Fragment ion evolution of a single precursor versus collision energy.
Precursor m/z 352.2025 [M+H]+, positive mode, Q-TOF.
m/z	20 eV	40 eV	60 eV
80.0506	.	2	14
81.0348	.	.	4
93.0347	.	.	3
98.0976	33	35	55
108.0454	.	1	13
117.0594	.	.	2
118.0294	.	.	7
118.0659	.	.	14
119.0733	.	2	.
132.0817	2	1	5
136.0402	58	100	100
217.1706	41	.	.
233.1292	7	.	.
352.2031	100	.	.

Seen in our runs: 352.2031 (C21H26N3O2+) tops the low-energy scan, 136.0402 (C7H6NO2+) tops the high-energy scan.
Fragments: 217.1706 C14H21N2+; 136.0402 C7H6NO2+; 118.0659 C8H8N+; 108.0454 C6H6NO+; 98.0976 C6H12N+; 80.0506 C5H6N+
Formula: C21H25N3O2
Name: 5-{4-[(2,3-dihydro-1H-indol-1-yl)methyl]piperidine-1-carbonyl}-4-methyl-1,2-dihydropyridin-2-one
Smiles: Cc1cc(=O)[nH]cc1C(=O)N1CCC(CN2CCc3ccccc32)CC1
